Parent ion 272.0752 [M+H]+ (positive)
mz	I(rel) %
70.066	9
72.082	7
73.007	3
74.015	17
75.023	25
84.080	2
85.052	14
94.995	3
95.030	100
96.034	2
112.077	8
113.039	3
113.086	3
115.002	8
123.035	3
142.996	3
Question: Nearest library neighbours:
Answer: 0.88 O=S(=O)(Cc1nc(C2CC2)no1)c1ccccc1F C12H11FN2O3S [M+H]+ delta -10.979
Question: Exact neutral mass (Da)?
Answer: 271.0678
Question: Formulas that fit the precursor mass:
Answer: C12H14FNO3S (+0.3 ppm), C15H13NO2S (+4.5 ppm), C9H13ClF3N3O (-7.4 ppm), C8H14FNO8 (-8.9 ppm), C10H13F4NOS (+9.3 ppm); 29 CHNOPSFCl formulas within 10 ppm
Question: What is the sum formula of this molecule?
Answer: C12H14FNO3S
Question: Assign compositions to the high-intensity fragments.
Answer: 115.002 C5H4FS+, 112.077 C6H10NO+, 95.030 C6H4F+, 85.052 C4H7NO+, 75.023 C6H3+, 74.015 C6H2+, 72.082 C4H10N+, 70.066 C4H8N+
Question: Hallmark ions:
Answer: 70.066 = pyrrolinium (proline/pyrrolidine immonium)
Question: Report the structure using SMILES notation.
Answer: O=C(CS(=O)(=O)c1ccc(F)cc1)N1CCCC1
Question: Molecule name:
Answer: 2-(4-fluorobenzenesulfonyl)-1-(pyrrolidin-1-yl)ethan-1-one
Question: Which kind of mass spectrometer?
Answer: Bruker timsTOF Pro 2
Question: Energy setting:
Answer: 60 eV
Question: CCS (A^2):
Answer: 156.0
